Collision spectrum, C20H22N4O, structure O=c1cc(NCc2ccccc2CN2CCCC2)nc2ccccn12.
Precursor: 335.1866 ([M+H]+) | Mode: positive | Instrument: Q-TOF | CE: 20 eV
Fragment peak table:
[105.071]=11; [118.066]=3; [174.128]=69; [264.114]=44; [335.187]=100
CCS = 178.0
